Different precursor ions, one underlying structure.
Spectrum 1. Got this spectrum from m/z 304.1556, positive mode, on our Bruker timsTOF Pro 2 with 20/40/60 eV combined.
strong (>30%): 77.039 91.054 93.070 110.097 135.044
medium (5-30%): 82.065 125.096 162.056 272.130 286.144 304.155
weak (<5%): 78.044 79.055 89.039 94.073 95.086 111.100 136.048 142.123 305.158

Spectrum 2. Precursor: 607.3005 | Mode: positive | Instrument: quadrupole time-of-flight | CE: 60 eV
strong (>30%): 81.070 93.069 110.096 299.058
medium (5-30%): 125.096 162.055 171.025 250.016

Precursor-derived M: 303.1483 from 304.1556 as [M+H]+; 303.1466 from 607.3005 as [2M+H]+.
Give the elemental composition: C17H21NO4. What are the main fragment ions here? from the [2M+H]+ precursor, 162.055 C9H8NO2+; 125.096 C8H13O+; 110.096 C7H12N+; 93.069 C7H9+; 81.070 C6H9+. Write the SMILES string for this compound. C12(CCC1)C(NC(=O)Cc1cccc(C(=O)O)c1)CC2OC.
